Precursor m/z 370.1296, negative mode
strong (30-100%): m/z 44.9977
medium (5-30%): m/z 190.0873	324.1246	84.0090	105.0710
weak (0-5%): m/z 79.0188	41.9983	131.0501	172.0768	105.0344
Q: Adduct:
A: [M+HCOO]-
Q: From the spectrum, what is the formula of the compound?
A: C19H19NO4
Q: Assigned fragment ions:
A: 324.1246 C19H18NO4-, 190.0873 C11H12NO2-, 105.0710 C8H9-, 84.0090 C3H2NO2-, 79.0188 C5H3O-
Q: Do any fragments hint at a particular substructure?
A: 41.9983 = cyanate
Q: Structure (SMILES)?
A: Cc1cccc(CC(=O)NCC(O)c2ccc(-c3ccco3)o2)c1
Q: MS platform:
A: Orbitrap ID-X, MSn scans merged into one pseudo-MS2
Q: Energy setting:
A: merged NCE 15/20/40/60
